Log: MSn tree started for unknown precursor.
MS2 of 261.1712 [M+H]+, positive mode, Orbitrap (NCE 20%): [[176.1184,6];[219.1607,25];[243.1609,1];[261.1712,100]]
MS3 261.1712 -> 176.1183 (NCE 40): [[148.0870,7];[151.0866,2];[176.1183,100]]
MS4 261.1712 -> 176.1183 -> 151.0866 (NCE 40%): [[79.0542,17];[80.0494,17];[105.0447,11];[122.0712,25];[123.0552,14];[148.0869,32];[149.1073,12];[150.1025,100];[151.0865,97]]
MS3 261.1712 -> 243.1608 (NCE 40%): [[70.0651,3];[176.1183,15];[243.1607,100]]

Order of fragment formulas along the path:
C14H21N4O+ -(C4H7NO)-> C10H14N3+
C14H21N4O+ -(H2O)-> C14H19N4+
Predicted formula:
C14H20N4O
Candidate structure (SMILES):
CC(=O)N1CCN(c2ncc3c(n2)CCCC3)CC1
